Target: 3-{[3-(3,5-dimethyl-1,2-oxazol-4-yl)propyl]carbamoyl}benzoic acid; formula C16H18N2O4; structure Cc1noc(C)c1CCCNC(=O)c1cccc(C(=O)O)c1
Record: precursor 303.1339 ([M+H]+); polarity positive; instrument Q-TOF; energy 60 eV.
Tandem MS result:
121.029 100 C7H5O2+
149.024 46 C8H5O3+
65.039 37
77.039 30 C6H5+
144.081 23 C10H10N+
93.034 21 C6H5O+
75.023 18 C6H3+
143.073 14 C10H9N+
103.018 13 C7H3O+
130.066 12 C9H8N+
105.034 12 C7H5O+
94.065 9 C6H8N+
